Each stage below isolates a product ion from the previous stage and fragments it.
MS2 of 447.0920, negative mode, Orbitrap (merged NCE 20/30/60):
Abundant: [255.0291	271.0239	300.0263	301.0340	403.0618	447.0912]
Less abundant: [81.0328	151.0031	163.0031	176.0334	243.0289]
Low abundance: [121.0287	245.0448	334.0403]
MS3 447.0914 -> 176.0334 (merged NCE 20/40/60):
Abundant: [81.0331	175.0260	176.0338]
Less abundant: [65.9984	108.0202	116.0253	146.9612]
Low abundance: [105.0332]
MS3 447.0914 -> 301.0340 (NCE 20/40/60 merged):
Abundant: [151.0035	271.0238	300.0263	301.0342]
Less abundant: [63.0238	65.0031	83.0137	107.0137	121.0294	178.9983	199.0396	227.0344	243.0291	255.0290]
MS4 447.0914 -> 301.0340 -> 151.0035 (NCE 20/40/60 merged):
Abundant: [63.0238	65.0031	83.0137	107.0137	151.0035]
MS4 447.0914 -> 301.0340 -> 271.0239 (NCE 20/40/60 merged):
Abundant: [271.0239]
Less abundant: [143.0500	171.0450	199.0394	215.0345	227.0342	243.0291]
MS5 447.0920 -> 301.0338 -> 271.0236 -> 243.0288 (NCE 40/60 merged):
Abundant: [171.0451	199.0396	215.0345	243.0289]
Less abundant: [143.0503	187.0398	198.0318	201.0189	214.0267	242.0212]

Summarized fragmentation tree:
C21H19O11- -(C6H10O4)-> C15H9O7- -(CH2O)-> C14H7O6- -(CO)-> C13H7O5-
Adduct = [M-H]-
Formula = C21H20O11
Class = Flavonoids / Flavonoid glycosides
Smiles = CC1OC(Oc2c(-c3ccc(O)c(O)c3)oc3cc(O)cc(O)c3c2=O)C(O)C(O)C1O
Name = quercitrin
Reported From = Hypericum perforatum, Malus pumila, Malus domestica and others
